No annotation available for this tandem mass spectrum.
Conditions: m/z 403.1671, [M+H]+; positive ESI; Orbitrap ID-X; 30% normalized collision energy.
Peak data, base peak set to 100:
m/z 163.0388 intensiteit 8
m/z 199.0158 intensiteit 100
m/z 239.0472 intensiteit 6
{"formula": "C23H27ClO4", "smiles": "CC(C=CC1(C)C(C)C=CC(=O)C1C)=CCc1c(O)c(Cl)c(C)c(C=O)c1O", "name": "Ilicicolin E"}
